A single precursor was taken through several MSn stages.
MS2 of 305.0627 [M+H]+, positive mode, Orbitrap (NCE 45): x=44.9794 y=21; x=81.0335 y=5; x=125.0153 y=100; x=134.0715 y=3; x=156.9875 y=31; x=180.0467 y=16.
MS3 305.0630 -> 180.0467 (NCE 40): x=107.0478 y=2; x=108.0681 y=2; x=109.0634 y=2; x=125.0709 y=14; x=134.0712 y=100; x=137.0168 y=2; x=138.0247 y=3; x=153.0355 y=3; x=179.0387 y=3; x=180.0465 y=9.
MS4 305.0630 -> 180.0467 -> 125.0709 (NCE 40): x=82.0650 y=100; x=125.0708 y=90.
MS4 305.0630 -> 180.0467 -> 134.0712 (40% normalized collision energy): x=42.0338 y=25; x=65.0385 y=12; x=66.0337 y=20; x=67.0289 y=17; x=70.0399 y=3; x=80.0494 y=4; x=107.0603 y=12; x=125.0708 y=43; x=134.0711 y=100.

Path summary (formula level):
C14H14ClN4S+ -(C7H6Cl)-> C7H8N4S+ -(NS)-> C7H8N3+
Q: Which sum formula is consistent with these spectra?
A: C14H13ClN4S
Q: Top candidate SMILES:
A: Cc1cc(C)n2c(SCc3ccccc3Cl)nnc2n1
Q: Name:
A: 3-[(2-chlorobenzyl)thio]-5,7-dimethyl[1,2,4]triazolo[4,3-a]pyrimidine
